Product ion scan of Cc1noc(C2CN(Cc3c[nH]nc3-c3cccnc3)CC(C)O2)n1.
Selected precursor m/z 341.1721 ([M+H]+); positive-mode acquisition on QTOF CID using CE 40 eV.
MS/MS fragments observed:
large (over 30%): 130.0656 158.0721 [C9H8N3+]
medium (5 to 30%): 103.0550 118.0533 [C7H6N2+] 131.0618 [C8H7N2+] 141.0457 [C9H5N2+] 184.1093 [C8H14N3O2+]
small (up to 5%): 100.0766 [C5H10NO+]
